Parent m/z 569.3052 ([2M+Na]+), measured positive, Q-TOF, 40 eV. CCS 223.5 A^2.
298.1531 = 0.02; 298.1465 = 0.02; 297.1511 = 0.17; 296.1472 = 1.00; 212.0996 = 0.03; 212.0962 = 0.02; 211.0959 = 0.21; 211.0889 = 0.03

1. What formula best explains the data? C13H23NO5
2. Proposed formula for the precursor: C26H46N2NaO10+
3. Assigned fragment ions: 296.1472 C13H23NNaO5+, 211.0959 C11H15O4+
4. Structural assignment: CC(OCC1CCCCO1)C(=O)NC(C)(C)C(=O)O
